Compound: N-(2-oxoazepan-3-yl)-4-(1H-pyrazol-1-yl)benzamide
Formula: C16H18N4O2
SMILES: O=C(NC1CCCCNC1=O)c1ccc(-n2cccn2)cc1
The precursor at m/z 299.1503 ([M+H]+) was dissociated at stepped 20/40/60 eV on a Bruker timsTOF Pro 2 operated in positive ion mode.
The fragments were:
#Peak m/z|RelativeIntensity|ion
89.039|0.06|C7H5+
116.050|0.22|C8H6N+
117.046|0.08|
142.053|0.08|C9H6N2+
143.060|0.21|C9H7N2+
171.056|1.00|C10H7N2O+
281.140|0.03|C16H17N4O+
299.151|0.05|C16H19N4O2+
